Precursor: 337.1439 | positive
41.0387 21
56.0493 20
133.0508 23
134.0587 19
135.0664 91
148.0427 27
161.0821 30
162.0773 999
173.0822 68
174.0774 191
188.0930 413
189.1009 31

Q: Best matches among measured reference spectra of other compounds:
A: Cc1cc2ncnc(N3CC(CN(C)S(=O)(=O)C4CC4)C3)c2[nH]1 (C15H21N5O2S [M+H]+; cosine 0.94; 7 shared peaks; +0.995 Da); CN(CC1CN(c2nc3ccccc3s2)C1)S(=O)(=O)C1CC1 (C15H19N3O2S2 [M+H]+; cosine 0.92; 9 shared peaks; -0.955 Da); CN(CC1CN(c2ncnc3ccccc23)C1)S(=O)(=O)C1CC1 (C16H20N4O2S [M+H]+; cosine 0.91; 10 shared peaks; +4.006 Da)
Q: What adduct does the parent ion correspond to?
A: [M+H]+
Q: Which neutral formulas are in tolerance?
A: C14H20N6O2S (-0.7 ppm), C11H18F2N6O4 (+2.6 ppm), C9H23F3N6S2 (-3.4 ppm); 29 CHNOPSFCl formulas within 5 ppm
Q: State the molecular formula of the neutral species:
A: C14H20N6O2S
Q: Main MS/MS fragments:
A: 189.1009 C9H11N5+; 188.0930 C9H10N5+; 174.0774 C8H8N5+; 173.0822 C9H9N4+; 162.0773 C7H8N5+; 135.0664 C6H7N4+
Q: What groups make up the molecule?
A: sulfonamide; imidazole; pyrimidine
Q: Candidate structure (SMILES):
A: CN(CC1CN(c2ncnc3ncn(C)c23)C1)S(=O)(=O)C1CC1
Q: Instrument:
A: Orbitrap ID-X
Q: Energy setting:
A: NCE 60
